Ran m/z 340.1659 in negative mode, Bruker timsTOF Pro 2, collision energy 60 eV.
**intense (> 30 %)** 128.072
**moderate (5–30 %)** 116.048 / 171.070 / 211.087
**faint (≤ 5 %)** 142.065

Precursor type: [M-H]-
Monoisotopic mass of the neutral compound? 341.1739
Formula, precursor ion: C19H22N3O3-
Fragment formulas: 211.087 C13H11N2O-, 142.065 C10H8N-, 128.072 C6H10NO2-
Composition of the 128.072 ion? C6H10NO2-
The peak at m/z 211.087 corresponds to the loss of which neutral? C6H11NO2
Neutral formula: C19H23N3O3
How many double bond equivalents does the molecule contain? 10
What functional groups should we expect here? carboxylic acid; amide; benzene ring; piperidine; pyrazole
Structure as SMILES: C1(C(=O)O)CCN(C(=O)Cc2c(C)nn(-c3ccccc3)c2C)CC1
